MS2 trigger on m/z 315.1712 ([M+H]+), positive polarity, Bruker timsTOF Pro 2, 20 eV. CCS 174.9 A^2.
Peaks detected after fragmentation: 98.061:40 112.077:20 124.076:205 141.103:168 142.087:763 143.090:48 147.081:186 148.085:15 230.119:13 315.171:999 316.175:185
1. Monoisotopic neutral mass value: 314.1630
2. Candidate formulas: C11H28ClN4O2P (+0.3 ppm), C15H29ClF2S (-2.3 ppm), C18H22N2O3 (+2.8 ppm); 35 CHNOPSFCl formulas within 10 ppm
3. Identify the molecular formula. C18H22N2O3
4. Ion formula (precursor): C18H23N2O3+
5. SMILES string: C1CCC(=O)N1C1CN(C(=O)C2CCCc3c(O)cccc32)C1
6. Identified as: 1-[1-(5-hydroxy-1,2,3,4-tetrahydronaphthalene-1-carbonyl)azetidin-3-yl]pyrrolidin-2-one
